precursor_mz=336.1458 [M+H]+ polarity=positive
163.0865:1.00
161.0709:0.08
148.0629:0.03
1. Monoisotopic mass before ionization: 335.1382
2. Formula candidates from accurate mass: C18H17N5O2 (+0.9 ppm), C9H23ClFN5O5 (+4.0 ppm), C16H22N3O3P (-4.0 ppm), C8H24ClFN7O2P (-4.9 ppm); 25 CHNOPSFCl formulas within 5 ppm
3. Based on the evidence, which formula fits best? C18H17N5O2
4. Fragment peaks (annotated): 163.0865 C9H11N2O+, 161.0709 C9H9N2O+, 148.0629 C8H8N2O+
5. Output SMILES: Cn1nc2c(cc1=O)CC(NC(=O)c1cnc3ccccc3n1)CC2
6. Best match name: N-(2-methyl-3-oxo-2,3,5,6,7,8-hexahydrocinnolin-6-yl)quinoxaline-2-carboxamide
7. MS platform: Orbitrap ID-X
8. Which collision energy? NCE 60
